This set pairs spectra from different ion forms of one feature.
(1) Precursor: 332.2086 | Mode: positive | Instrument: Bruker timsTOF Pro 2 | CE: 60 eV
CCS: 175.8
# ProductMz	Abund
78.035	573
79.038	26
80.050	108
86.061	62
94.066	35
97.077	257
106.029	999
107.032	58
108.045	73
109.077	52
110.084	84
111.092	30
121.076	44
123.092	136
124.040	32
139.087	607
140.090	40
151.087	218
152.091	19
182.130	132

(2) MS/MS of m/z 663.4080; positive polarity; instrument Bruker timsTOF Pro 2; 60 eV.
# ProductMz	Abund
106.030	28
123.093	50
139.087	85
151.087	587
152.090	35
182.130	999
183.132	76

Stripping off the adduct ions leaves 331.2013 from 332.2086 as [M+H]+, 331.2004 from 663.4080 as [2M+H]+.
Which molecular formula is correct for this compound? C17H25N5O2. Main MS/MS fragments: from the [2M+H]+ precursor, 182.130 C9H16N3O+; 151.087 C8H11N2O+; 139.087 C7H11N2O+; 123.093 C7H11N2+. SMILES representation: Cc1n[nH]c(C)c1C1COCCN1Cc1ccc(C(=O)N(C)C)[nH]1.
